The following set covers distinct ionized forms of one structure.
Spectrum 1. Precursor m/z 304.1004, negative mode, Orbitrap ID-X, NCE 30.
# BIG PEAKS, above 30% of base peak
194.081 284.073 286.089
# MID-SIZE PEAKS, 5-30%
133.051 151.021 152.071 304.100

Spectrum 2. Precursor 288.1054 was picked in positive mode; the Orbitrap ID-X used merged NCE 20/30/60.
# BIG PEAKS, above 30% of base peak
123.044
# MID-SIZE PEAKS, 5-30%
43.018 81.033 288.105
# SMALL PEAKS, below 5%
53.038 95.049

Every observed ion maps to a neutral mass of 305.1077 from 304.1004 as [M-H]-, 305.1087 from 288.1054 as [M+H-H2O]+.
Question: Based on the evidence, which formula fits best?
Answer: C16H19NO3S
Question: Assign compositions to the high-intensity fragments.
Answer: from the [M+H-H2O]+ precursor, 123.044 C7H7O2+; 81.033 C5H5O+; 53.038 C4H5+; 43.018 C2H3O+
Question: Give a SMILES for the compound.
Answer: C(=O)(NCC1(O)CCCc2sccc21)c1cc(C)oc1C
